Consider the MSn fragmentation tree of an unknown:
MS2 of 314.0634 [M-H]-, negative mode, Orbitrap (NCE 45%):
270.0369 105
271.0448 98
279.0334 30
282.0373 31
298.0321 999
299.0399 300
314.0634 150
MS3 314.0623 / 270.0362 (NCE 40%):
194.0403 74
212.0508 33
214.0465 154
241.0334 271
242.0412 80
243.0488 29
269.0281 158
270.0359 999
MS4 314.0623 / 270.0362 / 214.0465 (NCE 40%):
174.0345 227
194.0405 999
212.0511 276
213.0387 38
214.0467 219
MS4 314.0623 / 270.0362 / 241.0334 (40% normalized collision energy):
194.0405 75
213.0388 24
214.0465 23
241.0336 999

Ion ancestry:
C17H10F2NO3-, minus C2H4O gives C15H6F2NO2-, minus C2O2 gives C13H6F2N-
C17H10F2NO3-, minus C2H4O gives C15H6F2NO2-, minus CHO gives C14H5F2NO-
Based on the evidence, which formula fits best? C17H11F2NO3
Structure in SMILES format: c1cc(C(=O)c2c[nH]c3cc(F)c(F)cc3c2=O)ccc1OC
